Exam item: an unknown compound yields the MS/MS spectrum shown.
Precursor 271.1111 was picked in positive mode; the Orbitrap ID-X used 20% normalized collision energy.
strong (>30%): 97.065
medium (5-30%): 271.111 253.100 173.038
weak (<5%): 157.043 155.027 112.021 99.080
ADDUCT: [M+H]+
NEUTRAL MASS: 270.1038
NEUTRAL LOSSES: H2O (water) to 253.100
FORMULA: C12H18N2O3S
RDBE: 5
SMILES: CC(O)c1ncc(C(=O)NC2(C)CCOCC2)s1
